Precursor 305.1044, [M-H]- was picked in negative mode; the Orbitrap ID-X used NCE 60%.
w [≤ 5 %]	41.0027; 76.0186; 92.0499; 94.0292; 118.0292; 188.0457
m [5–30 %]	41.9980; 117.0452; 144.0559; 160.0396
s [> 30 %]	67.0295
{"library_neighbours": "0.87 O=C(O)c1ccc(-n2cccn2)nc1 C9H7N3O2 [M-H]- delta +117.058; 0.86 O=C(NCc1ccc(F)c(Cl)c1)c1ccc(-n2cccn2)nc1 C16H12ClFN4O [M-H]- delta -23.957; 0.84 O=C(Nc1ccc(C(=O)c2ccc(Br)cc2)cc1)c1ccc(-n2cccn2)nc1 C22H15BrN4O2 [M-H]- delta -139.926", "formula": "C17H14N4O2", "fragments": "92.0499 C6H6N-, 67.0295 C3H3N2-, 41.9980 CNO-, 41.0027 C2HO-", "smiles": "CC(=O)c1cccc(NC(=O)c2ccc(-n3cccn3)nc2)c1"}
